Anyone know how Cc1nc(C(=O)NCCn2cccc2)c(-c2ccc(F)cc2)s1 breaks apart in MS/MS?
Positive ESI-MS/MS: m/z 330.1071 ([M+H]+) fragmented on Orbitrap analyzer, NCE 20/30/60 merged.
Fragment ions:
MAJOR (>30%): 151.0011, 238.0333, 263.0648 [C13H12FN2OS+], 312.0966 [C17H15FN3S+] | MODERATE (5-30%): 94.0649 [C6H8N+], 178.9962, 192.0277 [C10H7FNS+], 219.0388 [C11H8FN2S+], 220.0231 [C11H7FNOS+], 330.1068 [C17H17FN3OS+] | MINOR (<5%): 58.9948, 134.0399
